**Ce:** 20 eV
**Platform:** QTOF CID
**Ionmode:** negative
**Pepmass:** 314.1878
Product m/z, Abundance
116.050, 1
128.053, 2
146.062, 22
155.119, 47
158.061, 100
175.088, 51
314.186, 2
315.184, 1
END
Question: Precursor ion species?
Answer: [M-H]-
Question: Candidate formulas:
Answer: C9H27FN7O2P (+0.9 ppm), C18H25N3O2 (+1.3 ppm), C14H21N9 (+9.8 ppm); 18 CHNOPSFCl formulas within 10 ppm
Question: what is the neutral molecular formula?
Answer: C18H25N3O2
Question: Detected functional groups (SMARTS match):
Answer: lactam, urea, benzene ring
Question: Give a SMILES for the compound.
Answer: CCCC1(CNC(=O)NCC2CC(=O)Nc3ccccc32)CC1
